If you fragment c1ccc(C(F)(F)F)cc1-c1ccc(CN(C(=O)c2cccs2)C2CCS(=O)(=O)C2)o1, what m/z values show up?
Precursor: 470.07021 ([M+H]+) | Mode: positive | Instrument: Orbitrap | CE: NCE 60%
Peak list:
110.98979 2 C5H3OS+
128.06206 10 C10H8+
173.02106 3
177.05109 29 C11H7F2+
197.05716 3 C11H8F3+
225.05220 100 C12H8F3O+
